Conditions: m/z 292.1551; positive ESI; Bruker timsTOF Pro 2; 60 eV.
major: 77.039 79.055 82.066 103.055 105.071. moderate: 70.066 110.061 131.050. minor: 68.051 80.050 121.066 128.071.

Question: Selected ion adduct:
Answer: [M+H]+
Question: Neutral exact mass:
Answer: 291.1471
Question: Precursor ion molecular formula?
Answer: C16H22NO4+
Question: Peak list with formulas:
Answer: 131.050 C9H7O+, 110.061 C6H8NO+, 105.071 C8H9+, 103.055 C8H7+, 82.066 C5H8N+, 79.055 C6H7+, 77.039 C6H5+, 70.066 C4H8N+
Question: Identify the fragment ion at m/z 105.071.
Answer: C8H9+
Question: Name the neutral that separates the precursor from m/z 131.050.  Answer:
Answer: C7H15NO3
Question: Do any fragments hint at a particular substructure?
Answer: 77.039 = phenyl, 70.066 = pyrrolinium (proline/pyrrolidine immonium)
Question: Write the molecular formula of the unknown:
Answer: C16H21NO4
Question: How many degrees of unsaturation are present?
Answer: 7
Question: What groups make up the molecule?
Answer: carboxylic acid; amide; methoxy; benzene ring; pyrrolidine
Question: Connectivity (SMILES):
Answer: COCc1cccc(CC(=O)N2CCCC2CC(=O)O)c1
